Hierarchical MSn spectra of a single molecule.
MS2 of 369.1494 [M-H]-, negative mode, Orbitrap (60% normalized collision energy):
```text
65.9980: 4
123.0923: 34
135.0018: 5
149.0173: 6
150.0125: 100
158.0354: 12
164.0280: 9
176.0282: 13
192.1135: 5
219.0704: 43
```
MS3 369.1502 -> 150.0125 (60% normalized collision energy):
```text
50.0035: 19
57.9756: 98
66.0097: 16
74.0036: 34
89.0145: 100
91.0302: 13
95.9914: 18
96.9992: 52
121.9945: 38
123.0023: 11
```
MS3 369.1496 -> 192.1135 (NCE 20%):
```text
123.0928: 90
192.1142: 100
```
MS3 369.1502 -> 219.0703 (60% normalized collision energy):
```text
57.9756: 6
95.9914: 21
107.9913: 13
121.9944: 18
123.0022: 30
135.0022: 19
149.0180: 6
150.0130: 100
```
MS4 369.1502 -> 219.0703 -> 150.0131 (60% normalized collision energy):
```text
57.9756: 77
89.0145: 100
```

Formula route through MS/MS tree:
C18H21N6OS- -(C12H17N3O)-> C6H4N3S-
C18H21N6OS- -(C8H7N3S)-> C10H14N3O-
C18H21N6OS- -(C8H10N2O)-> C10H11N4S- -(C4H7N)-> C6H4N3S-
1. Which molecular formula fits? C18H22N6OS
2. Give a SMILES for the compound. CC(C)(C)c1[nH]ncc1C(=O)N1CCN(c2ncnc3sccc23)CC1
